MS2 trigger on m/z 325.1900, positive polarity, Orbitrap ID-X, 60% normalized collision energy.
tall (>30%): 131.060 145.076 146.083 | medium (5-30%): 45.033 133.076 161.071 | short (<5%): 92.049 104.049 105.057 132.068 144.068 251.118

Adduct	[M+H]+
Candidate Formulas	C13H21FN8O (+1.5 ppm), C13H29FN4S2 (+3.0 ppm), C20H24N2O2 (-3.3 ppm), C13H29N2O5P (+4.1 ppm), C18H23F3N2 (+4.3 ppm); 13 CHNOPSFCl formulas within 5 ppm
Formula	C20H24N2O2
Precursor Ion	C20H25N2O2+
Name	2-[(2-isopropyl-5-methylphenoxy)methyl]-1-(methoxymethyl)-1H-benzimidazole
Smiles	COCn1c(COc2cc(C)ccc2C(C)C)nc2ccccc21
